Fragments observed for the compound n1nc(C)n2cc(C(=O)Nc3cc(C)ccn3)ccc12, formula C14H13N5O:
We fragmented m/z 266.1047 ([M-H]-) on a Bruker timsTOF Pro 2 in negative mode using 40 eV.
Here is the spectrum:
peaks:
- mz: 91.0309
  intensity: 100
  annotation: "C5H3N2-"
- mz: 92.0255
  intensity: 2
- mz: 132.0569
  intensity: 90
  annotation: "C7H6N3-"
- mz: 146.0589
  intensity: 4
Ion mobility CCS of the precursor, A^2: 167.8
